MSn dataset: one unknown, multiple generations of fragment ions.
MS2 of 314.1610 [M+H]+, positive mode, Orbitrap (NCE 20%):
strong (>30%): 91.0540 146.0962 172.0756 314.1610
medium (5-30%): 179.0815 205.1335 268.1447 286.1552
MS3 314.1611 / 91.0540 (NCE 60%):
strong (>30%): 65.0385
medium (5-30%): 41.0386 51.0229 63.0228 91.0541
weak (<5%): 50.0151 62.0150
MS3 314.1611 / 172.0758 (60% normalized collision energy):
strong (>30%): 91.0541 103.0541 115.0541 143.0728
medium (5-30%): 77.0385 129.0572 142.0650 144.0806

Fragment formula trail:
C16H20N5O2+, minus C9H13N5O2 gives C7H7+
C16H20N5O2+, minus C5H10N4O gives C11H10NO+
{"formula": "C16H19N5O2", "smiles": "Cn1cc(C(=O)NCC2CC(=O)N(Cc3ccccc3)C2)nn1"}
